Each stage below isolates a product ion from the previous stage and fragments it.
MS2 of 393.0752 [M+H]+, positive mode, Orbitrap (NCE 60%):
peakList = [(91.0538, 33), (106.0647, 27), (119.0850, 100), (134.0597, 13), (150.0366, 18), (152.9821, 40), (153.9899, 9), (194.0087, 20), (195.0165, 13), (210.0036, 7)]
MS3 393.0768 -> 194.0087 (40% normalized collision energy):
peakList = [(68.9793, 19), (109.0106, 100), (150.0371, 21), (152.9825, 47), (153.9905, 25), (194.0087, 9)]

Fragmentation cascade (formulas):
C18H21N2O2S3+ -(C9H13NO2S)-> C9H8NS2+
formula: C18H20N2O2S3
class: Benzenoids > Benzene and substituted derivatives > Xylenes
smiles: Cc1ccc(C)c(CNS(=O)(=O)c2cc(-c3csc(C)n3)sc2C)c1
name: N-[(2,5-dimethylphenyl)methyl]-2-methyl-5-(2-methyl-1,3-thiazol-4-yl)thiophene-3-sulfonamide
